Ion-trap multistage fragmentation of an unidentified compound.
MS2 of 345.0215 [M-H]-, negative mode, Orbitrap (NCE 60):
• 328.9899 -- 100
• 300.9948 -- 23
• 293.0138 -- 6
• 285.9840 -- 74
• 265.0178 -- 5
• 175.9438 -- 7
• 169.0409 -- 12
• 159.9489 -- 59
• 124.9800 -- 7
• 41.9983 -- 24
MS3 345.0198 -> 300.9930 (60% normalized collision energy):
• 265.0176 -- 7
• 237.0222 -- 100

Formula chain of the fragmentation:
C17H11Cl2N2O2- -(C2H4O)-> C15H7Cl2N2O-
1. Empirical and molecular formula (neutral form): C17H12Cl2N2O2
2. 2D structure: c12cccc(NC(=O)c3cc(Cl)c(OC)c(Cl)c3)c1cccn2
3. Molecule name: 3,5-dichloro-4-methoxy-N-(5-quinolinyl)benzamide
